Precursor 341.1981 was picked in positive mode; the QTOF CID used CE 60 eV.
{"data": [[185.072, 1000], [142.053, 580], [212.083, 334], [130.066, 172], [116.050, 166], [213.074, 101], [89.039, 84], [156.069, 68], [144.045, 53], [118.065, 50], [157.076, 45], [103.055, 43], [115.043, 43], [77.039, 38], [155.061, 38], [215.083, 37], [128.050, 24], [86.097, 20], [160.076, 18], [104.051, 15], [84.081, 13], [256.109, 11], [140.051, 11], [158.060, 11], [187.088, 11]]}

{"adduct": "[M+H]+", "formula": "C19H24N4O2", "smiles": "C1CCN(CC)CCN1C(=O)c1nn(-c2ccccc2)c(C)cc1=O"}
